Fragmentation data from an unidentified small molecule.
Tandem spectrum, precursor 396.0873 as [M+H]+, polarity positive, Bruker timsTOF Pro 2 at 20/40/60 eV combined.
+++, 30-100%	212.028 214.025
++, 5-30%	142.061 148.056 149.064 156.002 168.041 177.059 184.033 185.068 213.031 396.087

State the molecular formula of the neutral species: C16H15ClFN5O4. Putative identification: N-[1-(4-chloro-3-fluorophenyl)-5-oxopyrrolidin-3-yl]-6,8-dioxo-2,5,7-triazaspiro[3.4]octane-2-carboxamide. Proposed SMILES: O=C1NC(=O)C2(CN(C(=O)NC3CC(=O)N(c4ccc(Cl)c(F)c4)C3)C2)N1.
